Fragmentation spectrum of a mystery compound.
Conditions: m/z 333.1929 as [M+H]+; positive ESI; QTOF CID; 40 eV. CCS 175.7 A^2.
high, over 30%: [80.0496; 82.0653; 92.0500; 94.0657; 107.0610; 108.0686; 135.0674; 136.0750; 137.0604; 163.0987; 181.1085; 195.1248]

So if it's [M+H]+, the molecule itself is 333.1929 - 1.0073 = 332.1856 Da.
How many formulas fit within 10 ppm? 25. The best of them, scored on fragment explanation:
C10H24N10OS +0.3 ppm, 100%
C17H24N4O3 +2.4 ppm, 100%
C11H25N8O2P +5.5 ppm, 100%
C10H21FN10O2 +7.0 ppm, 100%
Candidate C17H24N4O3 preferred (+2.4 ppm, RDBE 8); candidates such as C10H24N10OS achieve the same coverage only with more heteroatom kinds.
Working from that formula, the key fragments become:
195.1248 C9H15N4O+, loss of C8H10O2
163.0987 C8H11N4+, loss of C9H14O3
136.0750 C8H10NO+, loss of C9H15N3O2
135.0674 C6H7N4+, loss of C11H18O3
108.0686 C6H8N2+, loss of C11H17N2O3
107.0610 C6H7N2+, loss of C11H18N2O3
80.0496 C5H6N+, loss of C12H19N3O3
Fragments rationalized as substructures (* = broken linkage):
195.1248 *CCN1CC(OC)C(c2c[nH]nn2)C1
163.0987 *CCN1CC(*)C(c2c[nH]nn2)C1
135.0674 *C1CN(*)CC1c1c[nH]nn1
All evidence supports C17H24N4O3 with the connectivity CCOc1ccccc1OCCN1CC(OC)C(c2c[nH]nn2)C1.
